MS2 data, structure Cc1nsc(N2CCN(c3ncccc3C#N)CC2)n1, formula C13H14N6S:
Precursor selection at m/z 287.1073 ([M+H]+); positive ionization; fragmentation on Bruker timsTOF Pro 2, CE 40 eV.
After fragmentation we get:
over 30%: m/z 101.0170 [C3H5N2S+], 142.0437 [C5H8N3S+], 146.0716 [C8H8N3+], 172.0872 [C10H10N3+]
5 to 30%: m/z 74.0060, 103.0293 [C6H3N2+], 173.0854, 190.0436
Collision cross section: 162.0
